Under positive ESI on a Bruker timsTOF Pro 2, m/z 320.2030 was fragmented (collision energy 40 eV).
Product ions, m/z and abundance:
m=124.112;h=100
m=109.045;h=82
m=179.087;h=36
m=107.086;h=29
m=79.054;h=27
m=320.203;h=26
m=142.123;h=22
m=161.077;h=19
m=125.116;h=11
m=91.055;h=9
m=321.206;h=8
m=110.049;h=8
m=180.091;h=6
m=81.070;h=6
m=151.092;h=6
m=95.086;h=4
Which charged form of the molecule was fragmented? [M+H]+. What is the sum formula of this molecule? C19H26FNO2. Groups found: amide, alcohol, benzene ring, piperidine, aryl fluoride. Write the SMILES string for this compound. CC(CC(=O)N1CC2CCC1C(CO)C2)Cc1cccc(F)c1. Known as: 4-(3-fluorophenyl)-1-[6-(hydroxymethyl)-2-azabicyclo[2.2.2]octan-2-yl]-3-methylbutan-1-one.
